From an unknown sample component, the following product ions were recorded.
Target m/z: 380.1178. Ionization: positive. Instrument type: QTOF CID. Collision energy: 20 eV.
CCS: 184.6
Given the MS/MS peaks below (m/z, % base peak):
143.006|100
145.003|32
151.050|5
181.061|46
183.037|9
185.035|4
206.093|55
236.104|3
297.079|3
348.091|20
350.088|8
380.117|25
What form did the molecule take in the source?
[M+H]+
Monoisotopic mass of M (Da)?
379.1099
Determine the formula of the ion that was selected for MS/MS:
C18H20ClFN3O3+
Which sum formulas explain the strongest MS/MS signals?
348.091 C17H16ClFN3O2+, 206.093 C10H12N3O2+, 183.037 C10H9ClF+, 181.061 C8H9N2O3+, 151.050 C7H7N2O2+, 143.006 C7H5ClF+
What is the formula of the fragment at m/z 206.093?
C10H12N3O2+
What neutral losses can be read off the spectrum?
CH4O (methanol) to 348.091
Which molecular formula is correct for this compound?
C18H19ClFN3O3
RDBE:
10
Contained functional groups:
amide, methoxy, benzene ring, aryl fluoride, aryl chloride
Connectivity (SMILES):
COCCn1nc(C(=O)N(Cc2c(F)cccc2Cl)C2CC2)ccc1=O
Compound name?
N-[(2-chloro-6-fluorophenyl)methyl]-N-cyclopropyl-1-(2-methoxyethyl)-6-oxo-1,6-dihydropyridazine-3-carboxamide
